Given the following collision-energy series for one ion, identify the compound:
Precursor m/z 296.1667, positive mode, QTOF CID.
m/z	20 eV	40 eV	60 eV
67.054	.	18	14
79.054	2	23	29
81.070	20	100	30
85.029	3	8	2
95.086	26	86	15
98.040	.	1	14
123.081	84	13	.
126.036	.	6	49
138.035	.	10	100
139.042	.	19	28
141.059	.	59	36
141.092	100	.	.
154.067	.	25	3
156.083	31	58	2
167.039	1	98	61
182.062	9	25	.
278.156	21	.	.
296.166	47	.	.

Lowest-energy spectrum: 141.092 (C8H13O2+) on top. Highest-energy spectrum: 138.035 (C7H5FNO+) on top.
ADDUCT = [M+H]+
FORMULA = C16H22FNO3
SMILES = C(=O)(CCC1CCC(C)O1)N(C)c1ccc(F)cc1OC
NAME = N-(4-fluoro-2-methoxyphenyl)-N-methyl-3-(5-methyloxolan-2-yl)propanamide
